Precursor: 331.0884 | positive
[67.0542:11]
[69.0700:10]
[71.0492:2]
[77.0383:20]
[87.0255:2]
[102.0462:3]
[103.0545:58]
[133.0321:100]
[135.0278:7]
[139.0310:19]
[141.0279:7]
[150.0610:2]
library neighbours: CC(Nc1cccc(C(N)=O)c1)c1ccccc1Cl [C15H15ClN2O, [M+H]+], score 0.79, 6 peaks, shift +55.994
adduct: [M+H]+
formula: C14H19ClN2O3S
diagnostic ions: 77.0383 = phenyl
groups: sulfone, urea, benzene ring, aryl chloride
smiles: O=C(NCCc1cccc(Cl)c1)NCC1CCS(=O)(=O)C1
instrument: Bruker timsTOF Pro 2
collision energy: 60 eV
ccs: 168.1
